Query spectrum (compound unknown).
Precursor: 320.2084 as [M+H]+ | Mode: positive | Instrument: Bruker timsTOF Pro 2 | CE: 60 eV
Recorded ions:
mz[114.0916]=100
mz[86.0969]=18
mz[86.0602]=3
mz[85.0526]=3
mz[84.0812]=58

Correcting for [M+H]+, the parent compound comes out at 320.2084 - 1.0073 = 319.2011 Da.
Accurate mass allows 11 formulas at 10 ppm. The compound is C16H25N5O2 (+0.9 ppm, 7 rings plus double bonds).
Annotated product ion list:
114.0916 C6H12NO+, loss of C10H14N4O
86.0969 C5H12N+, loss of C11H14N4O2
86.0602 C4H8NO+, loss of C12H18N4O
84.0812 C5H10N+, loss of C11H16N4O2
On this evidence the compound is 4-ethyl-3-[4-(3-methylpyrazin-2-yl)piperazine-1-carbonyl]morpholine (C16H25N5O2), SMILES CCN1CCOCC1C(=O)N1CCN(c2nccnc2C)CC1.
